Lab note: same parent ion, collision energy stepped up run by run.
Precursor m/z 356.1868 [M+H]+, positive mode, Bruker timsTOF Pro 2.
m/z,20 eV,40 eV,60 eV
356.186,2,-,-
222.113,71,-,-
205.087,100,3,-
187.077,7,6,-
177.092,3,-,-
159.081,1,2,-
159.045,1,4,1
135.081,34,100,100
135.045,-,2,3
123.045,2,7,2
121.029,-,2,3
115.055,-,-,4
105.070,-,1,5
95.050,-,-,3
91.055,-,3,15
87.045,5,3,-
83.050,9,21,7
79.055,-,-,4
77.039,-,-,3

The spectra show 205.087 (C12H13O3+) as the strongest signal at low energy, with 135.081 (C9H11O+) taking its place at high energy.
FRAGMENTS	222.113 C12H16NO3+, 205.087 C12H13O3+, 135.081 C9H11O+, 91.055 C7H7+, 83.050 C5H7O+
FORMULA	C21H25NO4
SMILES	Oc1c(C)cc(CNC(=O)c2ccccc2OCC2CCCO2)cc1C
